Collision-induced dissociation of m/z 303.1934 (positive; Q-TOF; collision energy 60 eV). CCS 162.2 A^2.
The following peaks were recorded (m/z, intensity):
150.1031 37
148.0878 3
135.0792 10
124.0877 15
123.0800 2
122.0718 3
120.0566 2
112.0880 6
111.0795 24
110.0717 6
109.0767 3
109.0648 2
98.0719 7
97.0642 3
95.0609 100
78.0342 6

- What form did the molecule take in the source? [M+H]+
- Precursor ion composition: C15H23N6O+
- Annotated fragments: 150.1031 C8H12N3+; 124.0877 C6H10N3+; 111.0795 C7H11O+; 98.0719 C4H8N3+; 95.0609 C5H7N2+
- Assignment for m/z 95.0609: C5H7N2+
- Determine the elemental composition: C15H22N6O
- How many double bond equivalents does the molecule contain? 8
- Deduced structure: CCc1nnc2n1CC(NC(=O)CCc1cnn(C)c1)CC2
